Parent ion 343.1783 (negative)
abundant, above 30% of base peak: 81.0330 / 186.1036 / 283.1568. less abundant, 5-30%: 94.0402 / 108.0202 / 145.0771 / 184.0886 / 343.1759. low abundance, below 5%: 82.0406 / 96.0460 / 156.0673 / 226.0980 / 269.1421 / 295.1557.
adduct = [M-H]-
neutral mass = 344.1848
formula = C18H24N4O3
smiles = Cc1cccc(Cn2[nH]ccc2=NC(=O)CN2CCOCC(O)C2)c1
instrument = Bruker timsTOF Pro 2
collision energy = 40 eV
ccs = 186.4
